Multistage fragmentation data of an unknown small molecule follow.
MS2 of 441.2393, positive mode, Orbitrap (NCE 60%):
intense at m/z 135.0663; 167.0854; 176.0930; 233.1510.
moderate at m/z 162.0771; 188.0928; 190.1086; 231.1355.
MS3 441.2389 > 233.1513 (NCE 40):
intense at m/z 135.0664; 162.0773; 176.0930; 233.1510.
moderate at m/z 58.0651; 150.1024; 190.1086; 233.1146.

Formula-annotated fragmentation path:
C26H29N6O+ -(C15H12O)-> C11H17N6+
{"adduct": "[M+H]+", "formula": "C26H28N6O", "smiles": "Cc1nnc2ccc(N3CCCN(C(=O)CC(c4ccccc4)c4ccccc4)CC3)nn12"}
